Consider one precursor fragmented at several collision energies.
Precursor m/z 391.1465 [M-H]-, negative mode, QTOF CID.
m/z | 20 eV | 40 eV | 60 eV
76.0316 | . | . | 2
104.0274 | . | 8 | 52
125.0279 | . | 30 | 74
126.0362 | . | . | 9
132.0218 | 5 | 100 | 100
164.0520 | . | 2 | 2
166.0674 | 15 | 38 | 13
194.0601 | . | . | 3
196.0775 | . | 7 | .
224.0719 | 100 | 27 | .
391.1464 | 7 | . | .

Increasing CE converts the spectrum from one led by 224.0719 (C14H10NO2-) to one led by 132.0218 (C8H4O2-).
Fragments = 224.0719 C14H10NO2-, 166.0674 C9H9FNO-, 132.0218 C8H4O2-, 125.0279 C6H4FNO-
Formula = C23H21FN2O3
Smiles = CC1CN(C(=O)Cc2cccc(OCc3cccnc3)c2)c2ccc(F)cc2O1
Name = 1-(7-fluoro-2-methyl-3,4-dihydro-2H-1,4-benzoxazin-4-yl)-2-{3-[(pyridin-3-yl)methoxy]phenyl}ethan-1-one
